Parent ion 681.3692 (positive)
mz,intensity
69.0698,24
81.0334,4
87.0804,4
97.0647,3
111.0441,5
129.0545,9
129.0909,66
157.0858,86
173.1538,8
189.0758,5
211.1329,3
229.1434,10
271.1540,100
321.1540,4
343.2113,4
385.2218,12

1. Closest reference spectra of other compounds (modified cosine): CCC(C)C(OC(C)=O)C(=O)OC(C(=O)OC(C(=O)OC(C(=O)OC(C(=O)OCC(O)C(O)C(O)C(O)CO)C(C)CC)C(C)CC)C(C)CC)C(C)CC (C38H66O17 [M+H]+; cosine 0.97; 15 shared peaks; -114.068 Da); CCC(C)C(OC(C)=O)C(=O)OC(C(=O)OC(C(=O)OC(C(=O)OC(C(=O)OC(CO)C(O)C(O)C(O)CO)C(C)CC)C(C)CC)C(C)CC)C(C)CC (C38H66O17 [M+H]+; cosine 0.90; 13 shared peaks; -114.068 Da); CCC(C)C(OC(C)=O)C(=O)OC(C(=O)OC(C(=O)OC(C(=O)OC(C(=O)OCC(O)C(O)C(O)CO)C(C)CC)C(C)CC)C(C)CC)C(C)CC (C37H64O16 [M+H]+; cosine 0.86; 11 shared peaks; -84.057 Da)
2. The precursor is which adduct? [M+H]+
3. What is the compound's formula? C32H56O15
4. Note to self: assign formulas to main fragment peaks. 385.2218 C20H33O7+; 271.1540 C14H23O5+; 157.0858 C8H13O3+; 129.0909 C7H13O2+; 69.0698 C5H9+
5. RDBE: 5
6. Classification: Depsipeptides
7. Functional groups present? ester; alcohol
8. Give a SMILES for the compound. CCC(C)C(OC(C)=O)C(=O)OC(C(=O)OC(C(=O)OC(C(=O)OCC(O)C(O)C(O)C(O)CO)C(C)CC)C(C)CC)C(C)CC
9. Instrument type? Orbitrap ID-X
10. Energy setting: NCE 20%
